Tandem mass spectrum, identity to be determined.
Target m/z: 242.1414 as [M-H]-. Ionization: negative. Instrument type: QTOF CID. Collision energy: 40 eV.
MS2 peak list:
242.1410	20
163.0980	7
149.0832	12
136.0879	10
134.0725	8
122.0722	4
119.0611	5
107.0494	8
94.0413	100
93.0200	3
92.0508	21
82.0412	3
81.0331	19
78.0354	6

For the [M-H]- case the neutral comes to 242.1414 + 1.0073 = 243.1487 Da.
10 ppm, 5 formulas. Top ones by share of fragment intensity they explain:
C13H17N5 +1.2 ppm, 100%
C10H18FN5O -3.5 ppm, 100%
C12H22ClN3 -6.4 ppm, 84%
C12H21NO4 +6.7 ppm, 21%
Fragment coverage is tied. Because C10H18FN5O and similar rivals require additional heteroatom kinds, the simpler C13H17N5 is chosen (+1.2 ppm; RDBE 8).
Fragment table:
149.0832 C7H9N4-, loss of C6H7N
136.0879 C7H10N3-, loss of C6H6N2
134.0725 C7H8N3-, loss of C6H8N2
107.0494 C5H5N3-, loss of C8H11N2
94.0413 C4H4N3-, loss of C9H12N2
92.0508 C6H6N-, loss of C7H10N4
81.0331 C3H3N3-, loss of C10H13N2
The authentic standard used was 4-{[2-(1H-1,2,4-triazol-3-yl)piperidin-1-yl]methyl}pyridine, C13H17N5, SMILES c1cc(CN2CCCCC2c2nc[nH]n2)ccn1.
